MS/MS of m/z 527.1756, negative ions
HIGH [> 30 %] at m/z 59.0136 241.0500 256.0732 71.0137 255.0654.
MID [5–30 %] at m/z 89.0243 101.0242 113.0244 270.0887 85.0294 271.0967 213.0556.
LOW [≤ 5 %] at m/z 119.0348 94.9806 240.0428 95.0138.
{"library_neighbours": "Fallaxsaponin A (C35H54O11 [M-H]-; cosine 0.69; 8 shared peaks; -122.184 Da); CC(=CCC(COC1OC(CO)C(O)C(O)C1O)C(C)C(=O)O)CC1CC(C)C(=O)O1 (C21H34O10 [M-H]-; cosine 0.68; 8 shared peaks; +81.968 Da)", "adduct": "[M+HCOO]-", "neutral_mass": "482.1788", "candidate_formulas": "C20H36ClN2O5PS (+0.6 ppm), C17H26ClF3N8O3 (+1.1 ppm), C15H28ClF5N8S (+1.6 ppm), C23H30O11 (-2.9 ppm); 167 CHNOPSFCl formulas within 5 ppm", "formula": "C23H30O11", "fragments": "270.0887 C16H14O4-; 256.0732 C15H12O4-; 255.0654 C15H11O4-; 113.0244 C5H5O3-; 101.0242 C4H5O3-; 89.0243 C3H5O3-; 71.0137 C3H3O2-; 59.0136 C2H3O2-", "class": "Stilbene glycosides", "groups": "phenol; alcohol; methoxy; glycoside; benzene ring", "smiles": "c1(C(CO)C(OC2OC(CO)C(O)C(O)C2O)c2ccc(O)c(OC)c2)ccc(O)c(OC)c1", "instrument": "Orbitrap ID-X", "collision_energy": "NCE 60"}
